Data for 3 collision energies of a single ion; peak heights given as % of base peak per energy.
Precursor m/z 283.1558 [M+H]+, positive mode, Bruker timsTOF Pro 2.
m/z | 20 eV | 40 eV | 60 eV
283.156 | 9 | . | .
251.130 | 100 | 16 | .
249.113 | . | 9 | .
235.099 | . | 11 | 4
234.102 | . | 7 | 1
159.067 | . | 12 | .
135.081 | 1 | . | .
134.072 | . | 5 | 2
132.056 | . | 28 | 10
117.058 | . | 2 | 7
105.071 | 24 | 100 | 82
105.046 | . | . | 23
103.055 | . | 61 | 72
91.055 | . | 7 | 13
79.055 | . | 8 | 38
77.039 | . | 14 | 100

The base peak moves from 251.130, C15H15N4+, at the lowest energy to 77.039, C6H5+, at the highest.
Q: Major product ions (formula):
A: 251.130 C15H15N4+, 235.099 C14H11N4+, 159.067 C8H7N4+, 132.056 C7H6N3+, 105.071 C8H9+, 105.046 C6H5N2+, 103.055 C8H7+, 91.055 C7H7+
Q: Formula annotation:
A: C16H18N4O
Q: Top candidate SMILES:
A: COCc1ccccc1CNc1nnc(C)c(C)c1C#N
